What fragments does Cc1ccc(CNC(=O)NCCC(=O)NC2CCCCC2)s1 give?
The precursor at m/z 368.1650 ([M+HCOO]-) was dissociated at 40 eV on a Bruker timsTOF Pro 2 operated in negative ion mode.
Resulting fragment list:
126.0385	625 C6H8NS-
140.1080	596 C8H14NO-
152.1070	1000 C9H14NO-
169.0442	172 C7H9N2OS-
169.1344	934 C9H17N2O-
Ion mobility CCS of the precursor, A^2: 190.6
